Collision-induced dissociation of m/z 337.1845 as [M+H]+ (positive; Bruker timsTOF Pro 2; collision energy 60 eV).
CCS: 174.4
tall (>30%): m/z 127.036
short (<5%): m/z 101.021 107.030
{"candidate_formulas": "C9H24ClF3N8 (+2.3 ppm), C17H22F2N4O (+3.1 ppm), C15H28O8 (-3.6 ppm), C14H26F2N4OS (-6.9 ppm); 29 CHNOPSFCl formulas within 10 ppm", "formula": "C17H22F2N4O", "fragments": "127.036 C7H5F2+", "smiles": "CCN(CC(=O)Nc1c(C)nn(C)c1C)Cc1c(F)cccc1F"}
